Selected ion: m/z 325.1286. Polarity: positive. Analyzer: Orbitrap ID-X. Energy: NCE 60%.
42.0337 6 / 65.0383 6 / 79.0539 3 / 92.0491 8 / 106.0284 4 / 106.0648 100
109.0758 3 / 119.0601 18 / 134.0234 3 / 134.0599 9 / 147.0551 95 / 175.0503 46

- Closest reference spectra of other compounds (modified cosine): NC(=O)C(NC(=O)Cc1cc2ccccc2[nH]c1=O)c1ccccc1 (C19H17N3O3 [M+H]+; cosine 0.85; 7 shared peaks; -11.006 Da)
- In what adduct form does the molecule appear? [M+H]+
- Elemental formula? C17H16N4O3
- Which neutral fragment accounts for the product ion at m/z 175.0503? C8H10N2O
- Compound: N-[(4-carbamoylphenyl)methyl]-3-(furan-3-yl)-1-methyl-1H-pyrazole-4-carboxamide
- Inferred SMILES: Cn1cc(C(=O)NCc2ccc(C(N)=O)cc2)c(-c2ccoc2)n1
